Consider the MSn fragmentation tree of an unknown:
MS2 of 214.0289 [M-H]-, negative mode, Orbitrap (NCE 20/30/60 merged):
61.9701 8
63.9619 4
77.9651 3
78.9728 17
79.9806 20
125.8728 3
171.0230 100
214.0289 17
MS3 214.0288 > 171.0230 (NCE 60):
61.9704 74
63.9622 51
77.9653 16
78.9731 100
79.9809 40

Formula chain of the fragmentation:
C7H8N3O3S- -(CHNO)-> C6H7N2O2S-
1. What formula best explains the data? C7H9N3O3S
2. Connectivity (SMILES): NC(=O)NS(=O)(=O)c1ccc(N)cc1
3. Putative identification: Sulfacarbamide
